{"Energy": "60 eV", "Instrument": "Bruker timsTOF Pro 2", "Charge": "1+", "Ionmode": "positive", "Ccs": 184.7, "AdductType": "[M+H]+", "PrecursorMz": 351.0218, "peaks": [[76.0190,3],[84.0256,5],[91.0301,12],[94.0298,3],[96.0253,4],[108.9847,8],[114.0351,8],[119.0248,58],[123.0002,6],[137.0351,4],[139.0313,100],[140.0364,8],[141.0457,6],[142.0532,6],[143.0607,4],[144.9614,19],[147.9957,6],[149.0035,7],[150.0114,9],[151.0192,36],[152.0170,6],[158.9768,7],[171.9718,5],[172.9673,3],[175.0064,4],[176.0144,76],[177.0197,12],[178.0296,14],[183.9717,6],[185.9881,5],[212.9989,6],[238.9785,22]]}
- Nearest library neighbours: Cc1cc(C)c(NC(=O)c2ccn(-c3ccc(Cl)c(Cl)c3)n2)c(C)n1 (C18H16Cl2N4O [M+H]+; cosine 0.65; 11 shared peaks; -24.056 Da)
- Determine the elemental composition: C15H9Cl2FN4O
- Major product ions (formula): 238.9785 C10H5Cl2N2O+, 143.0607 C9H7N2+, 141.0457 C6H6FN2O+, 119.0248 C6H3N2O+, 96.0253 C5H3FN+
- Rings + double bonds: 12
- Name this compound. 1-(3,4-dichlorophenyl)-N-(6-fluoropyridin-3-yl)-1H-pyrazole-3-carboxamide
- Inferred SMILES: O=C(Nc1ccc(F)nc1)c1ccn(-c2ccc(Cl)c(Cl)c2)n1
